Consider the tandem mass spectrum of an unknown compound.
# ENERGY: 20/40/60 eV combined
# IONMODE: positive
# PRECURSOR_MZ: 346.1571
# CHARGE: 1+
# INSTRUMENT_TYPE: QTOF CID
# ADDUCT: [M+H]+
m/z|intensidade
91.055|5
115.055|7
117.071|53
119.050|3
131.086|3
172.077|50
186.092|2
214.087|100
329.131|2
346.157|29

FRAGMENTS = 172.077 C8H11FNO2+, 115.055 C6H8FO+
FORMULA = C18H20FN3O3
SMILES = Cc1ccc(-c2cnc(CCC(=O)N3CC(F)CC3C(N)=O)o2)cc1
